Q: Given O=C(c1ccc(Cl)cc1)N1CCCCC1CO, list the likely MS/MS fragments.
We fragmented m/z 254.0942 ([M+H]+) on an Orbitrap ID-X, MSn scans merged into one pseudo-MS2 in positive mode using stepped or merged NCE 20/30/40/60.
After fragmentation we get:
mz=44.0494; height=8; label=C2H6N+ / mz=50.0151; height=2; label=C4H2+ / mz=51.0229; height=4; label=C4H3+ / mz=53.0022; height=4; label=C3HO+ / mz=55.0542; height=5; label=C4H7+ / mz=56.0494; height=5; label=C3H6N+ / mz=65.0385; height=5; label=C5H5+ / mz=74.0150; height=9; label=C6H2+ / mz=75.0228; height=65; label=C6H3+ / mz=84.9839; height=6 / mz=93.0333; height=4; label=C6H5O+ / mz=94.0412; height=8 / mz=98.0961; height=53; label=C6H12N+ / mz=110.9995; height=6; label=C6H4Cl+ / mz=111.0439; height=4; label=C6H7O2+ / mz=129.0099; height=46 / mz=138.9943; height=100; label=C7H4ClO+ / mz=139.0055; height=44 / mz=236.0837; height=6; label=C13H15ClNO+ / mz=254.0943; height=25; label=C13H17ClNO2+.
